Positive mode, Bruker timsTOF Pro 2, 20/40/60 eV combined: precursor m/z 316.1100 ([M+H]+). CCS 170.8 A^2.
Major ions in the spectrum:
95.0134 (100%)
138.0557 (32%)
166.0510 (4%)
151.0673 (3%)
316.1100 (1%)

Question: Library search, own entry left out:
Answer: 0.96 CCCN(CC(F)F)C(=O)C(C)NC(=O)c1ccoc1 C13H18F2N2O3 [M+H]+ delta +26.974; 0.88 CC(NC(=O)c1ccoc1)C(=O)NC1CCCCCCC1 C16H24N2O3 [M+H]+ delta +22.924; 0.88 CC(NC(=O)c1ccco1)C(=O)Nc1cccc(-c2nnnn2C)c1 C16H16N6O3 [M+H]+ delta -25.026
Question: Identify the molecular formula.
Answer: C16H14FN3O3
Question: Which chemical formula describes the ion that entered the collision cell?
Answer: C16H15FN3O3+
Question: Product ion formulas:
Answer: 151.0673 C8H8FN2+
Question: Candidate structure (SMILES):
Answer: Cc1ccc(-c2noc(C(C)NC(=O)c3ccoc3)n2)c(F)c1
Question: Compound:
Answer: N-{1-[3-(2-fluoro-4-methylphenyl)-1,2,4-oxadiazol-5-yl]ethyl}furan-3-carboxamide
